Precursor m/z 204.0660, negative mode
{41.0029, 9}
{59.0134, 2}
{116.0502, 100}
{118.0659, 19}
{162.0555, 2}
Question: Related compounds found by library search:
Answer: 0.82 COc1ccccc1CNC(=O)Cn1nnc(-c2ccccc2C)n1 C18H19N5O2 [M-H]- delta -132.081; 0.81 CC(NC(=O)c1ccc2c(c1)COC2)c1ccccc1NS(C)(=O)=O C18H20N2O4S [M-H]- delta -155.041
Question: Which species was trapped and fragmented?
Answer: [M-H]-
Question: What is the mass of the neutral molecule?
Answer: 205.0739
Question: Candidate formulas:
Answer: C6H12ClN5O (+1.2 ppm), C5H12N5O2P (+2.0 ppm), C11H11NO3 (-3.0 ppm); 5 CHNOPSFCl formulas within 5 ppm
Question: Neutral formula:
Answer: C11H11NO3
Question: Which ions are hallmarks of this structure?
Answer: 59.0134 = acetate or sugar cross-ring ion
Question: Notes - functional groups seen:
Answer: carboxylic acid; amide; benzene ring
Question: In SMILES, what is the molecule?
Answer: CC(=O)N1c2ccccc2CC1C(=O)O
Question: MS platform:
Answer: Orbitrap ID-X
Question: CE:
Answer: 60% (normalized)
